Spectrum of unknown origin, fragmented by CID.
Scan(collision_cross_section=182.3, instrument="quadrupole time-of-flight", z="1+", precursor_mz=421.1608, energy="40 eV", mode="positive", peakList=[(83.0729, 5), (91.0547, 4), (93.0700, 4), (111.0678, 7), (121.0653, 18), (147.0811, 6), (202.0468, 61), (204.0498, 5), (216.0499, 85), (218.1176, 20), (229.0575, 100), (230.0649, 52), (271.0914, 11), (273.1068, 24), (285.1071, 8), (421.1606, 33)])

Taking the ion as [M+H]+, the neutral mass is 421.1608 - 1.0073 = 420.1535 Da.
183 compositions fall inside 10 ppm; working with C19H19F3N6O2 (+3.2 ppm; RDBE 12).
MS2 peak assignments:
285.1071 C11H12F3N6+, loss of C8H8O2
273.1068 C10H12F3N6+, loss of C9H8O2
271.0914 C10H10F3N6+, loss of C9H10O2
230.0649 C8H7F3N5+, loss of C11H13NO2
218.1176 C13H16NO2+, loss of C6H4F3N5
216.0499 C7H5F3N5+, loss of C12H15NO2
204.0498 C6H5F3N5+, loss of C13H15NO2
121.0653 C8H9O+, loss of C11H11F3N6O
83.0729 C5H9N+, loss of C14H11F3N5O2
Each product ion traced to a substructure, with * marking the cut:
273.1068 *N1CCN(c2cc(C(F)(F)F)nc3ncnn23)CC1
271.0914 *N1CCN(c2cc(C(F)(F)F)nc3ncnn23)CC1
218.1176 *CCN(CC*)C(=O)COc1ccc(C)cc1
204.0498 *N(*)c1cc(C(F)(F)F)nc2ncnn12
The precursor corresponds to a C19H19F3N6O2 species with structure Cc1ccc(OCC(=O)N2CCN(c3cc(C(F)(F)F)nc4ncnn34)CC2)cc1.
